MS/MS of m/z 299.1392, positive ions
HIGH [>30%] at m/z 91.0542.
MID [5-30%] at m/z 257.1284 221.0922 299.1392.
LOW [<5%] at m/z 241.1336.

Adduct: [M+H]+
Candidate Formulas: C8H20FN6O3P (+0.2 ppm), C17H18N2O3 (+0.6 ppm), C15H23O4P (-4.9 ppm), C12H18F4N2O2 (+5.0 ppm); 17 CHNOPSFCl formulas within 5 ppm
Formula: C17H18N2O3
Diagnostic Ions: 91.0542 = benzyl/tropylium
Rdbe: 10
Groups: amide, benzene ring
Smiles: c1ccc(COCC(=O)Nc2ccc(NC(C)=O)cc2)cc1
Instrument: Orbitrap ID-X
Collision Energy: 20% (normalized)
